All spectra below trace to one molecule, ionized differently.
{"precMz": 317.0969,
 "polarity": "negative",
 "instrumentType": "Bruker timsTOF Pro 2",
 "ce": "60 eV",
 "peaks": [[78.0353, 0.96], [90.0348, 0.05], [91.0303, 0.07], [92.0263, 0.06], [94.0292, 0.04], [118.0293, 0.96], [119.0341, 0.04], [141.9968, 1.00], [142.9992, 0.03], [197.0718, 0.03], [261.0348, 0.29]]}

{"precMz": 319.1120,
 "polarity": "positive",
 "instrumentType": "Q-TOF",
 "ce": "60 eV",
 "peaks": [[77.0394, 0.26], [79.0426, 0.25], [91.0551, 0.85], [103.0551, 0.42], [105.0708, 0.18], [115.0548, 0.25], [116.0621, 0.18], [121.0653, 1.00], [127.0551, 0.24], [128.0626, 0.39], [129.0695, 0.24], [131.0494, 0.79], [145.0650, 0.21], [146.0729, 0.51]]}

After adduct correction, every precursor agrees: 318.1042 from 317.0969 as [M-H]-; 318.1047 from 319.1120 as [M+H]+.
FORMULA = C16H18N2O3S
FRAGMENTS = from the [M+H]+ precursor, 146.0729 C10H10O+; 131.0494 C9H7O+; 121.0653 C8H9O+; 103.0551 C8H7+; 91.0551 C7H7+
SMILES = COc1ccc(C(NS(=O)(=O)c2cccnc2)C2CC2)cc1
